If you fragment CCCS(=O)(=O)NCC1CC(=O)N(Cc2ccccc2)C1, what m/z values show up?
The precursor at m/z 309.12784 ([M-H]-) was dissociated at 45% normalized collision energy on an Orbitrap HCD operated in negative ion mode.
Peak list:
<peaks>
peak 61.97012 / 4 <NOS->
peak 63.96185 / 51 <O2S->
peak 64.96963 / 10 <HO2S->
peak 79.98055 / 22 <H2NO2S->
peak 91.98054 / 7 <CH2NO2S->
peak 98.06046 / 4 <C5H8NO->
peak 107.01655 / 6 <C3H7O2S->
peak 122.02741 / 100 <C3H8NO2S->
peak 203.11798 / 40 <C12H15N2O->
peak 309.12744 / 8 <C15H21N2O3S->
</peaks>
